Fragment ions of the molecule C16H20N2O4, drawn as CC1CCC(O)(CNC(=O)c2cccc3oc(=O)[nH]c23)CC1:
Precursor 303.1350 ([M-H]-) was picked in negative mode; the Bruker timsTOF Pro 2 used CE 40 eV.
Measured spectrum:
DOMINANT (>30%): [134.025 / 303.134]
INTERMEDIATE (5-30%): [90.035 / 177.030 / 190.038 / 191.046 / 285.124]
MINOR (<5%): [91.018 / 133.017 / 178.015]
CCS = 173.8
